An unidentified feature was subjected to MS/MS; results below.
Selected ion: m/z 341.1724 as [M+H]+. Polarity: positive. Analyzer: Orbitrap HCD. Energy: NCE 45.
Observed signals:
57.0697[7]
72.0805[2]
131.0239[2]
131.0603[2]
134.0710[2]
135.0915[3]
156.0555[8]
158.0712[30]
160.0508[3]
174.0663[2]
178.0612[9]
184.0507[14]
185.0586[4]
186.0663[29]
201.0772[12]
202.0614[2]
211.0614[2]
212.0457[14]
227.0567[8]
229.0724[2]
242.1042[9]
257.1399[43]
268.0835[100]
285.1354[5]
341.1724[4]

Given [M+H]+, one obtains M = 341.1724 - 1.0073 = 340.1651 Da.
How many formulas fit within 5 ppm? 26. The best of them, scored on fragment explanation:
C9H22ClFN10O +0.2 ppm, 82%
C17H20N6O2 +1.0 ppm, 100%
C12H21ClN10 +3.5 ppm, 97%
C17H20N6O2 explains the most fragment signal, so it is taken as the formula (+1.0 ppm, 11 rings plus double bonds).
Assigned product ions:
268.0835 C13H10N5O2+, loss of C4H11N
257.1399 C14H17N4O+, loss of C3H4N2O
186.0663 C10H8N3O+, loss of C7H13N3O
184.0507 C10H6N3O+, loss of C7H15N3O
158.0712 C9H8N3+, loss of C8H13N3O2
Pieces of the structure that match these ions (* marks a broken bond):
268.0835 *C(=O)c1cnn(-c2cc(-c3nc(C)no3)ccn2)c1C
257.1399 *c1ccnc(-n2ncc(C(=O)NCCCC)c2C)c1
186.0663 *C(=O)c1cnn(-c2cc(*)ccn2)c1C
184.0507 *C(=O)c1cnn(-c2cc(*)ccn2)c1C
Spectrum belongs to N-BUTYL-5-METHYL-1-[4-(3-METHYL-1,2,4-OXADIAZOL-5-YL)PYRIDIN-2-YL]-1H-PYRAZOLE-4-CARBOXAMIDE (C17H20N6O2); structure given as C(=O)(NCCCC)c1cnn(-c2cc(-c3nc(C)no3)ccn2)c1C.
